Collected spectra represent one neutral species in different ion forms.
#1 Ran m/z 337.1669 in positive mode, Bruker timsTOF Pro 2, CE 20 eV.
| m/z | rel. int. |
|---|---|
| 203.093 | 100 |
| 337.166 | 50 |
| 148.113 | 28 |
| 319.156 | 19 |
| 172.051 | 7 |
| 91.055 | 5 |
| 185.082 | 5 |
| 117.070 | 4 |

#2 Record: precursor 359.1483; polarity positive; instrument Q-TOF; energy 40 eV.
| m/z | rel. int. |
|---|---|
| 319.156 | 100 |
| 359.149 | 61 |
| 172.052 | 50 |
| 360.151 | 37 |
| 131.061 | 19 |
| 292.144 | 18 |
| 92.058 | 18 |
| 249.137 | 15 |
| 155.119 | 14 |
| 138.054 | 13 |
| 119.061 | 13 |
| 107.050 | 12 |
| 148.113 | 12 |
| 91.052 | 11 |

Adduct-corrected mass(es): 336.1596 from 337.1669 as [M+H]+; 336.1591 from 359.1483 as [M+Na]+.
{"formula": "C19H20N4O2", "fragments": "from the [M+H]+ precursor, 319.156 C19H19N4O+, 203.093 C10H11N4O+, 172.051 C9H6N3O+, 148.113 C10H14N+, 91.055 C7H7+", "smiles": "CN(C(=O)c1ncn(-c2ccccc2)n1)C(CO)Cc1ccccc1", "name": "N-(1-hydroxy-3-phenylpropan-2-yl)-N-methyl-1-phenyl-1H-1,2,4-triazole-3-carboxamide"}
